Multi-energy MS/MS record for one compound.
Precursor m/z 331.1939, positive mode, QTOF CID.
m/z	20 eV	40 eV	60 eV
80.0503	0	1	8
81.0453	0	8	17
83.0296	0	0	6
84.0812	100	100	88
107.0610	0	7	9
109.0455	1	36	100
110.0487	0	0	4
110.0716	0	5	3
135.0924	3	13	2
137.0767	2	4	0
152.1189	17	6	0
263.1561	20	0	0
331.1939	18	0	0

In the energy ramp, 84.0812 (C5H10N+) starts as the base peak and 109.0455 (C7H6F+) ends as it.
Question: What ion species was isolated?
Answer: [M+H]+
Question: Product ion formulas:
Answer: 263.1561 C15H20FN2O+, 109.0455 C7H6F+, 84.0812 C5H10N+, 81.0453 C4H5N2+
Question: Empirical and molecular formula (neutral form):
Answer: C18H23FN4O
Question: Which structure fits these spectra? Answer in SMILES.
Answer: CC(Cc1ccccc1F)NC(=O)N1CCCCC1c1cn[nH]c1
Question: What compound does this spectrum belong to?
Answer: N-[1-(2-fluorophenyl)propan-2-yl]-2-(1H-pyrazol-4-yl)piperidine-1-carboxamide
